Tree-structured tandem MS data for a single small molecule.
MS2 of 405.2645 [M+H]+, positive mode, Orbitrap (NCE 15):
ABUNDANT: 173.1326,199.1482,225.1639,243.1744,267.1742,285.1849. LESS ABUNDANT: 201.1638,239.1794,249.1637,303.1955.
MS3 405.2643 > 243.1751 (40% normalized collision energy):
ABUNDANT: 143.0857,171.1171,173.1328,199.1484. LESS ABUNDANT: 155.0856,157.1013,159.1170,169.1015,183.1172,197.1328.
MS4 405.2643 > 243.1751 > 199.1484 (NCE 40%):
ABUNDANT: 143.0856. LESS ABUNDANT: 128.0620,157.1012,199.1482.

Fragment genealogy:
C24H37O5+ -(C7H14O4)-> C17H23O+ -(C2H4O)-> C15H19+
Formula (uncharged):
C24H36O5
Tentative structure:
C12C(=CC(C)CC1OC(=O)C(C)CC)C=CC(C)C2CCC1CC(O)CC(=O)O1
Common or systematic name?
lovastatin
